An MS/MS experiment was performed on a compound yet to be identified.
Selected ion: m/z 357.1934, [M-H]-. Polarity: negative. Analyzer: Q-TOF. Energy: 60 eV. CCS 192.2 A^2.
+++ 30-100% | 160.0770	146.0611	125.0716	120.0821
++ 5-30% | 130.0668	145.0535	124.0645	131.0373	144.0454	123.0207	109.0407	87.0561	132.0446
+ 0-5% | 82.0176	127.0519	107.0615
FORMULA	C19H26N4O3
SMILES	CCc1ccccc1NC(=O)CN(C)CC(=O)Nc1cc(C(C)C)no1
NAME	2-({[(2-ethylphenyl)carbamoyl]methyl}(methyl)amino)-N-[3-(propan-2-yl)-1,2-oxazol-5-yl]acetamide
